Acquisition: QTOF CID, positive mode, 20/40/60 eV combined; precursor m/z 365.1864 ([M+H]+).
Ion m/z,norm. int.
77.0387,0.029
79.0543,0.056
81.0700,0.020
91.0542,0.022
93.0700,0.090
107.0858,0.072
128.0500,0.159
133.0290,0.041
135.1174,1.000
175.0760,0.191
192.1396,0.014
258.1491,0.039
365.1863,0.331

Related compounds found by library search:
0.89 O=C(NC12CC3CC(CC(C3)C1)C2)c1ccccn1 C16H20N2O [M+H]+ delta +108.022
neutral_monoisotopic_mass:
364.1787
What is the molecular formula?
C22H24N2O3
Q: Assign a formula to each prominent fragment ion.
175.0760 C11H11O2+, 135.1174 C10H15+, 128.0500 C9H6N+, 107.0858 C8H11+, 93.0700 C7H9+, 79.0543 C6H7+
Which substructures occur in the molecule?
ester, amide, benzene ring, pyridine
Proposed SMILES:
O=C(COC(=O)c1ccc2ccccc2n1)NC12CC3CC(CC(C3)C1)C2
